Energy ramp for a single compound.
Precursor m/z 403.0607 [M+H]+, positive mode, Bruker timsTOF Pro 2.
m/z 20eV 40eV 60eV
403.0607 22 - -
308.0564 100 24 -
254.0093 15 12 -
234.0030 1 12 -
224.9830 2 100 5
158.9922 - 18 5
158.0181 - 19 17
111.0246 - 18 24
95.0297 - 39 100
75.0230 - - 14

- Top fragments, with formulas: 308.0564 C12H13F3NO3S+; 254.0093 C8H7F3NO3S+; 234.0030 C8H6F2NO3S+; 224.9830 C7H4F3O3S+; 75.0230 C6H3+
- Molecular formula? C13H17F3N2O5S2
- Canonical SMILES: CS(=O)(=O)NC1CCCN(S(=O)(=O)c2ccccc2OC(F)(F)F)C1
